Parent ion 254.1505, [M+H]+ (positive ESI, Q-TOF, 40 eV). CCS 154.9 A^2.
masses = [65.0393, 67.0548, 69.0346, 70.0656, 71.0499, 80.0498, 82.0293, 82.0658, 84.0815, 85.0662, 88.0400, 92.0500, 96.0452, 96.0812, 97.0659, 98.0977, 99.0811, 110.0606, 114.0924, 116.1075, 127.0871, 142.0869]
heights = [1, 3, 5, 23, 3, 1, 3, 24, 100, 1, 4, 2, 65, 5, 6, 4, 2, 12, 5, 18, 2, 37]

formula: C12H19N3O3
smiles: COC1CCCN(C(=O)NCc2ncoc2C)C1
